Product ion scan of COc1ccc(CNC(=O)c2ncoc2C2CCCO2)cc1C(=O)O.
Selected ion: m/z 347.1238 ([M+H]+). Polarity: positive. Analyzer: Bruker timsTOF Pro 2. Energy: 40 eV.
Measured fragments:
Big peaks: 165.0554 [C9H9O3+] 133.0293 [C8H5O2+]
Mid-size peaks: 105.0344 [C7H5O+]
Small peaks: 77.0396 [C6H5+]
Collision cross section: 177.9
